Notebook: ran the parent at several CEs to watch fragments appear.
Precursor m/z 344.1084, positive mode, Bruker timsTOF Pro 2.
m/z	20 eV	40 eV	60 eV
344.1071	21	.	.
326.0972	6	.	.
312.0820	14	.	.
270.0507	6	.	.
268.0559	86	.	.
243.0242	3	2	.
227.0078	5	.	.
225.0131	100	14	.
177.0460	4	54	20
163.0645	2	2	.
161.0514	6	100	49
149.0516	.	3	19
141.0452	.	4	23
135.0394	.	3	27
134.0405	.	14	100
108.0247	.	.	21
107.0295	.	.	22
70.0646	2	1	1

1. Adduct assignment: [M+H]+
2. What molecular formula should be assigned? C14H18FN3O4S
3. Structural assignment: COCC(O)CN(C)S(=O)(=O)c1ccc(-n2cccn2)c(F)c1
